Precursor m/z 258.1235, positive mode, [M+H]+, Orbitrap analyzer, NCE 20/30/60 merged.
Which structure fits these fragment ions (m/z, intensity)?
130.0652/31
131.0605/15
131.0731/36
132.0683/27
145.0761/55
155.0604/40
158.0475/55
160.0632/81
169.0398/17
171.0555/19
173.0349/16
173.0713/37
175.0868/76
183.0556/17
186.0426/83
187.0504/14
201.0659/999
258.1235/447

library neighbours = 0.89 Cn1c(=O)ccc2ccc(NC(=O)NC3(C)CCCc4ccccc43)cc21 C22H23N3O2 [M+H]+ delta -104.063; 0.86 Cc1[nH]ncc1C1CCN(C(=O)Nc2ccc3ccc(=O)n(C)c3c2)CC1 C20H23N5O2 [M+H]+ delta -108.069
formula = C14H15N3O2
fragments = 201.0659 C11H9N2O2+, 186.0426 C10H6N2O2+, 160.0632 C9H8N2O+
smiles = Cn1c(=O)ccc2ccc(NC(=O)NC3CC3)cc21
